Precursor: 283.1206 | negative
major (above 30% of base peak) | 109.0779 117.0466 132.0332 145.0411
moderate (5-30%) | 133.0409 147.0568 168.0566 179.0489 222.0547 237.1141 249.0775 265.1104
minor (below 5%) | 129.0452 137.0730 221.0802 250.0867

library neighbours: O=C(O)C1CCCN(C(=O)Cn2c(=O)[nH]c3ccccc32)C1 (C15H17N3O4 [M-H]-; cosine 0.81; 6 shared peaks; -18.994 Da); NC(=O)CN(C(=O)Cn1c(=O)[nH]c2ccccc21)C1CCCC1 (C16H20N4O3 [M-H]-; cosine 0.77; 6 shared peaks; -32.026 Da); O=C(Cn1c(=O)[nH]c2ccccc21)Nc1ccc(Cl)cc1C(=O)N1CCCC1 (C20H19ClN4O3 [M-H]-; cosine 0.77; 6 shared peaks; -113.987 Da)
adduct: [M-H]-
formula: C15H16N4O2
fragments: 145.0411 C8H5N2O-; 133.0409 C7H5N2O-; 132.0332 C7H4N2O-; 117.0466 C7H5N2-; 109.0779 C6H9N2-
name: 4-[5-(propan-2-yl)-1H-pyrazole-3-carbonyl]-1,2,3,4-tetrahydroquinoxalin-2-one
smiles: CC(C)c1cc(C(=O)N2CC(=O)Nc3ccccc32)n[nH]1
instrument: Bruker timsTOF Pro 2
collision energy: 40 eV
ccs: 169.6
